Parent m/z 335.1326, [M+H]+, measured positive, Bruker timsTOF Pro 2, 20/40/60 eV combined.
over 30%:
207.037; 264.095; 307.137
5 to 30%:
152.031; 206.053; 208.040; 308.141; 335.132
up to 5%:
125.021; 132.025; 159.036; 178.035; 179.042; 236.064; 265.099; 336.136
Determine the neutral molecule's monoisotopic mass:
334.1241
What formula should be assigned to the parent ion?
C16H17F2N4O2+
What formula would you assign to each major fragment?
307.137 C15H17F2N4O+, 264.095 C13H12F2N3O+, 207.037 C10H5F2N2O+, 206.053 C10H6F2N3+, 178.035 C9H4F2N2+
Peak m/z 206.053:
C10H6F2N3+
From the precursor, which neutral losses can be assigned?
CO (carbon monoxide) to 307.137
Top-ranked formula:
C16H16F2N4O2
Compute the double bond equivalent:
10
Annotated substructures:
amide; lactam; benzene ring; pyrazole; aryl fluoride
Annotation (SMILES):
CC1C(=O)NCCCN1C(=O)c1ccn(-c2cc(F)cc(F)c2)n1
